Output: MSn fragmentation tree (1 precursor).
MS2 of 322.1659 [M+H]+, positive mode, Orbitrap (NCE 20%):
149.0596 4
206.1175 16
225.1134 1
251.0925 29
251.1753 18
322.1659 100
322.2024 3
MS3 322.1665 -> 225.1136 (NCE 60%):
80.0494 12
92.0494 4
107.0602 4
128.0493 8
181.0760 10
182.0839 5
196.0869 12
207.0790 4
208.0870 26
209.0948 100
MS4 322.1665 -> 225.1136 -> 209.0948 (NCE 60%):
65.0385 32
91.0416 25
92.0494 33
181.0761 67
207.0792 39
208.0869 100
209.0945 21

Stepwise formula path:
C18H20N5O+ -(C5H7NO)-> C13H13N4+ -(H2N)-> C13H11N3+
FORMULA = C18H19N5O
SMILES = O=C(NCc1ccc(-n2cnc3ccccc32)nc1)NC1CCC1
NAME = 1-{[6-(1H-1,3-benzodiazol-1-yl)pyridin-3-yl]methyl}-3-cyclobutylurea
